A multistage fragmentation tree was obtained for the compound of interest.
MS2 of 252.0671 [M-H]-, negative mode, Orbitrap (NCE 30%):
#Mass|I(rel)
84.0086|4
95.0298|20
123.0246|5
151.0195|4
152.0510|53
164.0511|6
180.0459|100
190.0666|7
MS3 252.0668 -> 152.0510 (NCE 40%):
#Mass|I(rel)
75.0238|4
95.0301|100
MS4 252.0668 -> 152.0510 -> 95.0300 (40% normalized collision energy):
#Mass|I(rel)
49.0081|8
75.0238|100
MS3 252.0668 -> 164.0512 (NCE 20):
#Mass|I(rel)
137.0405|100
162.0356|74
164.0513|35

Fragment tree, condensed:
C12H11FNO4- -(CH5FO4)-> C11H6N-
C12H11FNO4- -(C3H4O3)-> C9H7FNO-
1. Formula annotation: C12H12FNO4
2. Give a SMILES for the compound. O=C(O)C1CC(O)CN1C(=O)c1ccc(F)cc1
